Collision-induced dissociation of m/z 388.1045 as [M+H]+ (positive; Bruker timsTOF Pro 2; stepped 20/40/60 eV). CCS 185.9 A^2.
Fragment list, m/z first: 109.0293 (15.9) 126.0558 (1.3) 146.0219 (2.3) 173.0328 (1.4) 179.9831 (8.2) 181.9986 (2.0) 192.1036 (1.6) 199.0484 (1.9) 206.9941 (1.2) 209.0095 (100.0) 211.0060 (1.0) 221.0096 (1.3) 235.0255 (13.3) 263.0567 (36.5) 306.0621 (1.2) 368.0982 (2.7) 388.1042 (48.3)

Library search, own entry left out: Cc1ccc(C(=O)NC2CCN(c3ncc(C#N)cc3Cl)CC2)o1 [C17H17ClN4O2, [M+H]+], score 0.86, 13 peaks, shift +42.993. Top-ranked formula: C17H17ClF3N3O2. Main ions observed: 263.0567 C11H11ClF3N2+, 235.0255 C9H7ClF3N2+, 209.0095 C7H5ClF3N2+, 179.9831 C6H2ClF3N+, 109.0293 C6H5O2+. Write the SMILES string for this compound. Cc1ccc(C(=O)NC2CCN(c3ncc(C(F)(F)F)cc3Cl)CC2)o1.
